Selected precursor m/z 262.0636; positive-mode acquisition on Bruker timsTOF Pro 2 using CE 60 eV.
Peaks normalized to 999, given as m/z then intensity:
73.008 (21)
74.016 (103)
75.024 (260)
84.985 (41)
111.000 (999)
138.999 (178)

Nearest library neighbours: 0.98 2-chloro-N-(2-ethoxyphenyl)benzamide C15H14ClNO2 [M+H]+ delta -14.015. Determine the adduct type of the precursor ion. [M+H]+. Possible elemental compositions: C9H9F2N3O4 (+0.8 ppm), C14H12ClNO2 (+2.6 ppm), C10H10F3N3S (+6.0 ppm); 32 CHNOPSFCl formulas within 10 ppm. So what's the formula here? C14H12ClNO2. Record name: 2-chloro-N-(2-methoxyphenyl)benzamide. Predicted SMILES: COc1ccccc1NC(=O)c1ccccc1Cl.
